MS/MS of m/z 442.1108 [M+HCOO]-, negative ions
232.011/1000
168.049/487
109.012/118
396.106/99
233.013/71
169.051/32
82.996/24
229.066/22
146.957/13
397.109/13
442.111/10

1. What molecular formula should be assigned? C17H23N3O4S2
2. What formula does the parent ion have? C18H24N3O6S2-
3. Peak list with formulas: 232.011 C8H10NO3S2-, 168.049 C8H10NOS-, 109.012 C6H5S-
4. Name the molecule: N-(1-{5-[(3-hydroxypropyl)[(pyridin-2-yl)methyl]sulfamoyl]thiophen-2-yl}ethyl)acetamide
5. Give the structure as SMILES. CC(=O)NC(C)c1ccc(S(=O)(=O)N(CCCO)Cc2ccccn2)s1
6. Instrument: Bruker timsTOF Pro 2
7. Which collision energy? stepped 20/40/60 eV
8. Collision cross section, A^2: 193.8
